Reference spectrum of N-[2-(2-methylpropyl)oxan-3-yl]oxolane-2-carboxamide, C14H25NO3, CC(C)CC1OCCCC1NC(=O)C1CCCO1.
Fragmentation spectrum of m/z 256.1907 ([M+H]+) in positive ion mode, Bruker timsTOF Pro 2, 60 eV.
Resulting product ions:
M/Z: 79.0545 81.0703 71.0494 77.0387 95.0861 93.0699 91.0554 119.0867
abundance: 1.00 0.72 0.51 0.28 0.20 0.17 0.09 0.07
label: [C6H7+] [C6H9+] [C4H7O+] [C6H5+] [C7H11+] [C7H9+] - -
